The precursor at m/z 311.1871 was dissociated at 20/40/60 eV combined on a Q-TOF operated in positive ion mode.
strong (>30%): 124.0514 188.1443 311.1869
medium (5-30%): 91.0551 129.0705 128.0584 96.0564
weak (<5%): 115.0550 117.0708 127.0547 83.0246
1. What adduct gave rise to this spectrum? [M+H]+
2. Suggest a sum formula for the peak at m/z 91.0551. C7H7+
3. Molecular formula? C18H22N4O
4. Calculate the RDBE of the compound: 10
5. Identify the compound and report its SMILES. Cn1nccc1NC(=O)N1CC(c2ccccc2)C2(CCC2)C1
6. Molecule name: N-(1-methyl-1H-pyrazol-5-yl)-8-phenyl-6-azaspiro[3.4]octane-6-carboxamide
